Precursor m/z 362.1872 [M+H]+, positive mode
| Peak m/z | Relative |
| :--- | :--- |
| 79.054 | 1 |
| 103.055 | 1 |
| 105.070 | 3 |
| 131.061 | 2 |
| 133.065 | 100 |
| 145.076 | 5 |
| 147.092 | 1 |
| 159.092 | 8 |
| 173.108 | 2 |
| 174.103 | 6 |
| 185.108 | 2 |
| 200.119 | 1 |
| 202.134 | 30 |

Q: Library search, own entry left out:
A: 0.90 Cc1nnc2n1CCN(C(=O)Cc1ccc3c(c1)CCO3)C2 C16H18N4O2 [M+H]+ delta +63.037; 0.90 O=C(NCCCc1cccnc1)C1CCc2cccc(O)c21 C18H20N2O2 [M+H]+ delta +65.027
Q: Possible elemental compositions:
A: C22H23N3O2 (+2.5 ppm), C12H24FN9OS (-2.6 ppm), C14H24F5N3O2 (+2.9 ppm), C14H30ClF2N3OS (+9.2 ppm); 57 CHNOPSFCl formulas within 10 ppm
Q: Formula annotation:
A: C22H23N3O2
Q: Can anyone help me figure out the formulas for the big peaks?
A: 202.134 C12H16N3+; 159.092 C10H11N2+; 133.065 C9H9O+
Q: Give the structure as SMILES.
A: N#Cc1ccccc1N1CCCN(C(=O)Cc2ccc3c(c2)CCO3)CC1
Q: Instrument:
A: Bruker timsTOF Pro 2
Q: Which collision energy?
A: 40 eV
Q: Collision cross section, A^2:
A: 187.3
